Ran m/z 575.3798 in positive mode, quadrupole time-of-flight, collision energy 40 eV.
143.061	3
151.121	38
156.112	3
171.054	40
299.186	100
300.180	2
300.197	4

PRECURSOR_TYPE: [2M+Na]+. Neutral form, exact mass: 276.1950. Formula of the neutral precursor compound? C15H24N4O. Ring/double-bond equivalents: 6. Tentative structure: CC(NC(=O)N1CCCC(N(C)C)C1)c1ccccn1.
